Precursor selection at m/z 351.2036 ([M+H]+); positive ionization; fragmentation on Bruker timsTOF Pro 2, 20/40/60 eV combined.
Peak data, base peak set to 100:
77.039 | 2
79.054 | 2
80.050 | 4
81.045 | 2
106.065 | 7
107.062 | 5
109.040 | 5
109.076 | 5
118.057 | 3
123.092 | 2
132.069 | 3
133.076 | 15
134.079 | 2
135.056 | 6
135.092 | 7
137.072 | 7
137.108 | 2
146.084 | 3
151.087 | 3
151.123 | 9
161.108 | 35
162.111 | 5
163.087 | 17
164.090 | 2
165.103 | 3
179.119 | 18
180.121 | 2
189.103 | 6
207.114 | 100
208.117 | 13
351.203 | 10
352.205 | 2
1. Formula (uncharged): C17H26N4O4
2. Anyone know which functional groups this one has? amide; morpholine; pyrazole
3. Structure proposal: CCn1cc(C(=O)N2CCOC(C(=O)NC)C2)c(C2CCOCC2)n1
